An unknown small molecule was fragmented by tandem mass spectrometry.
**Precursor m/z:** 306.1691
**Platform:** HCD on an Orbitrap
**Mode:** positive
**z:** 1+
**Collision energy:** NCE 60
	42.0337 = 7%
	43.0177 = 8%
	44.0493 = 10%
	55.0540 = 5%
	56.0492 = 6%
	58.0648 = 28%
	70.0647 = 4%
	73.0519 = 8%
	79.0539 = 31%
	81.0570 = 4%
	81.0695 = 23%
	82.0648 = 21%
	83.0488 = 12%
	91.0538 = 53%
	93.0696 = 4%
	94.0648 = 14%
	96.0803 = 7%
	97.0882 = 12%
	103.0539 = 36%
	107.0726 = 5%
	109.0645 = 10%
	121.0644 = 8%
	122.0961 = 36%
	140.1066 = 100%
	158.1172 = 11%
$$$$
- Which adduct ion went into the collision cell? [M+H]+
- Chemical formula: C17H23NO4
- Output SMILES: CN1C2CC(OC(=O)C(CO)c3ccccc3)CC1C(O)C2
- Can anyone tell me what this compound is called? anisodamine
- Which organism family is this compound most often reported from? Solanaceae
